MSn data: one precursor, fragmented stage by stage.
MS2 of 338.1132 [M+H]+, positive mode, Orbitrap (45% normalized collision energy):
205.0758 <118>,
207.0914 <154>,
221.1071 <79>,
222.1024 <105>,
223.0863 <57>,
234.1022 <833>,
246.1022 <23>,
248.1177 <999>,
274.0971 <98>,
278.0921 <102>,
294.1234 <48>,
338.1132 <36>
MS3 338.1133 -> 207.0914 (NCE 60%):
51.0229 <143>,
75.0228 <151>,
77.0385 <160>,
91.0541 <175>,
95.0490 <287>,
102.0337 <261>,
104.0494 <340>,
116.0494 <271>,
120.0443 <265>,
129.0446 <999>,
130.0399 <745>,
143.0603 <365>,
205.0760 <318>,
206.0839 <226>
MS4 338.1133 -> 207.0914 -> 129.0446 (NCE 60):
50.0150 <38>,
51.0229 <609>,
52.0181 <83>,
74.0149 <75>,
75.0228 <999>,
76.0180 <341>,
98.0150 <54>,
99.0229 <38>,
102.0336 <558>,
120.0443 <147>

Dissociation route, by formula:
C18H16N3O4+ -(C4H5NO4)-> C14H11N2+ -(C6H6)-> C8H5N2+
{"formula": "C18H15N3O4", "smiles": "O=C(O)CC(Nc1nc(-c2ccccc2)nc2ccccc12)C(=O)O"}
